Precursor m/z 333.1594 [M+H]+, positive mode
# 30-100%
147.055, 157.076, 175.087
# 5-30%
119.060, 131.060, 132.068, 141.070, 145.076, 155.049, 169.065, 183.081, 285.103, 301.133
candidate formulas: C21H20N2O2 (-1.1 ppm), C10H25FN4O5S (-2.5 ppm), C15H25ClF4O (-2.7 ppm); 25 CHNOPSFCl formulas within 5 ppm
formula: C21H20N2O2
fragments: 175.087 C10H11N2O+; 157.076 C10H9N2+; 147.055 C8H7N2O+; 141.070 C11H9+; 131.060 C8H7N2+
smiles: COCc1nc2ccccc2n1CCOc1cccc2ccccc12
instrument: Orbitrap ID-X
collision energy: NCE 60
